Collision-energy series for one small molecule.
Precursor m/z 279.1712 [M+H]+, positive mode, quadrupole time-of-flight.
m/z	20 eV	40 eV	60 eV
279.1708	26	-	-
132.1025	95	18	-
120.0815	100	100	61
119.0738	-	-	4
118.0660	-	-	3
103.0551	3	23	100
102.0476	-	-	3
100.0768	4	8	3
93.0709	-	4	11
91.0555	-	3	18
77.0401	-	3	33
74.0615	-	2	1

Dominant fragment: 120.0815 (C8H10N+) at low energy, 103.0551 (C8H7+) at high energy.
FRAGMENTS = 132.1025 C6H14NO2+; 120.0815 C8H10N+; 103.0551 C8H7+; 93.0709 C7H9+; 91.0555 C7H7+; 77.0401 C6H5+
FORMULA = C15H22N2O3
SMILES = COCC1CN(C(=O)C(N)Cc2ccccc2)CCO1
